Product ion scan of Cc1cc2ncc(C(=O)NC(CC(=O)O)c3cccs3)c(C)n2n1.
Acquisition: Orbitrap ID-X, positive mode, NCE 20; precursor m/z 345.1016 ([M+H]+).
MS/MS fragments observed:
- Peak: 113.005 / 13
- Peak: 155.016 / 46
- Peak: 170.027 / 2
- Peak: 172.043 / 3
- Peak: 174.066 / 86
- Peak: 176.082 / 5
- Peak: 191.093 / 78
- Peak: 201.077 / 3
- Peak: 217.109 / 3
- Peak: 261.098 / 2
- Peak: 285.080 / 4
- Peak: 345.101 / 100
